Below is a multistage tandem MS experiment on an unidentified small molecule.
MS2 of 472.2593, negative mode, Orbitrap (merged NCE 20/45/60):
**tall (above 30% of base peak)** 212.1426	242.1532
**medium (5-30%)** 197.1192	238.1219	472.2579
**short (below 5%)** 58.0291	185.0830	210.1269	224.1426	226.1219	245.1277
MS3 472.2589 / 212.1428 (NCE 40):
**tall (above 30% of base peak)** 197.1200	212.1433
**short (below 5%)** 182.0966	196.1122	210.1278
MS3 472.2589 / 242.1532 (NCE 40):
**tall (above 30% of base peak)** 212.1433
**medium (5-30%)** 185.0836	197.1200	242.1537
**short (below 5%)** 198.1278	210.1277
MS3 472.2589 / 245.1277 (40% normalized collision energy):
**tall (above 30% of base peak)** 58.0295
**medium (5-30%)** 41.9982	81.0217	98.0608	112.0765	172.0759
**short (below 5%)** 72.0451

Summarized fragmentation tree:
C29H34N3O3-, minus C14H16N2O3 gives C15H18N-
C29H34N3O3-, minus C13H14N2O2 gives C16H20NO-
C29H34N3O3-, minus C15H17NO gives C14H17N2O2-
What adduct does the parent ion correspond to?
[M-H]-
What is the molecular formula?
C29H35N3O3
SMILES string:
CCc1cccc2c3c([nH]c12)C(CC)(CC(=O)NCC1CC(=O)N(Cc2ccccc2)C1)OCC3
